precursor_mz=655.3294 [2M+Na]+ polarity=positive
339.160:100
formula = C17H21FN4O
smiles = CCc1cc(CNC(=O)C2CCN(c3ccccc3F)C2)[nH]n1
name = N-[(3-ethyl-1H-pyrazol-5-yl)methyl]-1-(2-fluorophenyl)pyrrolidine-3-carboxamide
instrument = Bruker timsTOF Pro 2
collision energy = 60 eV
ccs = 244.8
